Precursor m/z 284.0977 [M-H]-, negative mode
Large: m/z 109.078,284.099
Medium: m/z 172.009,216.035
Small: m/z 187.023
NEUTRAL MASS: 285.1048
CANDIDATE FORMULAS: C14H15N5S (+0.6 ppm), C10H18ClF2N3O2 (-2.1 ppm), C10H23NO4S2 (-6.6 ppm); 29 CHNOPSFCl formulas within 10 ppm
FORMULA: C14H15N5S
FRAGMENTS: 216.035 C9H6N5S-, 187.023 C9H5N3S-
SMILES: C(Sc1nnnn1C1CCCC1)c1ccc(C#N)cc1
NAME: 4-{[(1-cyclopentyl-1H-1,2,3,4-tetrazol-5-yl)sulfanyl]methyl}benzonitrile
INSTRUMENT: Bruker timsTOF Pro 2
COLLISION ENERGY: 20 eV
CCS: 163.9
